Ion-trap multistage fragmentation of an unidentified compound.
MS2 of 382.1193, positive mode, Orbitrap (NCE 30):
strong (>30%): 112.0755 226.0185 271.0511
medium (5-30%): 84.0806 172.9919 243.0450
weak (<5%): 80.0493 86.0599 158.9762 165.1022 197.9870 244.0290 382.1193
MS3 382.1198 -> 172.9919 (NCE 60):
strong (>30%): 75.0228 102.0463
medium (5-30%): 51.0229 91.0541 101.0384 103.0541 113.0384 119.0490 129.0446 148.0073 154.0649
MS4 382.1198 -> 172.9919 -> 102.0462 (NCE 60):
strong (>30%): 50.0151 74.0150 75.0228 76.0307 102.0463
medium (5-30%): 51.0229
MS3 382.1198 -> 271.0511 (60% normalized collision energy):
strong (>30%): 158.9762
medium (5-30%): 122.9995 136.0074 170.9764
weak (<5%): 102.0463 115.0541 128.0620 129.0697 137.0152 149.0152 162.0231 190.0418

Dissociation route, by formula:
C17H22Cl2N5O+ -(C9H15N5O)-> C8H7Cl2+ -(Cl2H)-> C8H6+
C17H22Cl2N5O+ -(C6H9NO)-> C11H13Cl2N4+
ADDUCT: [M+H]+
FORMULA: C17H21Cl2N5O
SMILES: O=C(NCc1cn(CCc2cc(Cl)ccc2Cl)nn1)C1CCNCC1
